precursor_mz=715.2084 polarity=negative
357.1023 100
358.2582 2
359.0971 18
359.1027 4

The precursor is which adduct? [2M-H]-
What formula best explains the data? C19H19ClN2O3
Which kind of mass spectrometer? Bruker timsTOF Pro 2
Collision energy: 20 eV
Collision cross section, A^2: 259.9
